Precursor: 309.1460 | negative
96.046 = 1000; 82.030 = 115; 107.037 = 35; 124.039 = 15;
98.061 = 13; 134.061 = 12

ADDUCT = [M-H]-
FORMULA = C15H22N2O5
SMILES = CCOC1CC(NC(=O)c2oc(C)nc2C)(C(=O)O)C1(C)C
INSTRUMENT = Bruker timsTOF Pro 2
COLLISION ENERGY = 60 eV
CCS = 181.0
